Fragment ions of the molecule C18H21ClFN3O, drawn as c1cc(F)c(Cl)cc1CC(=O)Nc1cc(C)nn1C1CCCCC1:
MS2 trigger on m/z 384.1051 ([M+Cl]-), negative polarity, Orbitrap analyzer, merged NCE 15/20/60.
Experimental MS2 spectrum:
143.0066	58
348.1267	999
384.1035	39
